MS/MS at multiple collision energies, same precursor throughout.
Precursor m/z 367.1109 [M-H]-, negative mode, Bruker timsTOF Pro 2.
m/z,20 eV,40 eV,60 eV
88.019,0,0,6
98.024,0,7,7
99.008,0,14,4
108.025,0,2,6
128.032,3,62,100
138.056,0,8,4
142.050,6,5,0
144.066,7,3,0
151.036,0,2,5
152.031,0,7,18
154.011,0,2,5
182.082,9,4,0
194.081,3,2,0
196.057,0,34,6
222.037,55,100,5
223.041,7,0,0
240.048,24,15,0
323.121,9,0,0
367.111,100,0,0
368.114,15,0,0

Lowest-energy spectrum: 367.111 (C17H17F2N2O5-) on top. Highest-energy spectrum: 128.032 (C6H4F2N-) on top.
1. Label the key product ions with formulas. 222.037 C11H6F2NO2-, 196.057 C10H8F2NO-, 152.031 C8H4F2N-, 128.032 C6H4F2N-, 99.008 C4H3O3-
2. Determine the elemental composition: C17H18F2N2O5
3. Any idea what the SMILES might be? O=C(O)CC1CN(C(=O)C2CC(=O)N(c3cc(F)cc(F)c3)C2)CCO1
4. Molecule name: 2-{4-[1-(3,5-difluorophenyl)-5-oxopyrrolidine-3-carbonyl]morpholin-2-yl}acetic acid
